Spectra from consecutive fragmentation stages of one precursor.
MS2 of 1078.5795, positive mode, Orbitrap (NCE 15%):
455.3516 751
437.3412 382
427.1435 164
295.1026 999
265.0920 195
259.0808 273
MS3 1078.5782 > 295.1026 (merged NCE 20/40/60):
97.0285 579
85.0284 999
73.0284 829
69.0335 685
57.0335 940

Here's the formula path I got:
C52H88NO22+ -(C41H69NO13)-> C11H19O9+
ADDUCT: [M+NH4]+
FORMULA: C52H84O22
CLASS: Lipids and lipid-like molecules / Prenol lipids
NP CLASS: Terpenoids / Triterpenoids / Oleanane triterpenoids
SMILES: CC1(C=O)CCC23COC4(CCC5C6(C)CCC(OC7OCC(OC8OC(CO)C(O)C(O)C8OC8OCC(O)C(O)C8O)C(O)C7OC7OC(CO)C(O)C(O)C7O)C(C)(C)C6CCC5(C)C4(C)CC2O)C3C1
NAME: Ardisiacrispin A
